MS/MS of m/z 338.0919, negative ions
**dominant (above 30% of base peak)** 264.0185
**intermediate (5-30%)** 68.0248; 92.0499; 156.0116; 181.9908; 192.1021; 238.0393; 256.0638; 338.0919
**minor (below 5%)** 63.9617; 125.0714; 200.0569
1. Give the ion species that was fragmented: [M-H]-
2. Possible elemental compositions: C14H10FN9O (-0.2 ppm), C12H19ClFN3O5 (-1.6 ppm), C13H17N5O4S (-2.8 ppm), C17H9N9 (+3.2 ppm), C13H14F5N3O2 (-4.3 ppm); 38 CHNOPSFCl formulas within 5 ppm
3. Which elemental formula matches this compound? C13H17N5O4S
4. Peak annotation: 264.0185 C9H6N5O3S-; 256.0638 C11H14NO4S-; 238.0393 C8H8N5O2S-; 192.1021 C11H14NO2-; 92.0499 C6H6N-; 68.0248 C2H2N3-
5. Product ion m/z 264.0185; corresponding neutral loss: C4H10O
6. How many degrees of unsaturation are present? 8
7. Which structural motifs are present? sulfonamide; carbamate; benzene ring
8. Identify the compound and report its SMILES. CCCCOC(=O)Nc1ccc(S(=O)(=O)Nn2cnnc2)cc1
9. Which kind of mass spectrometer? Orbitrap ID-X
10. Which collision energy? NCE 45
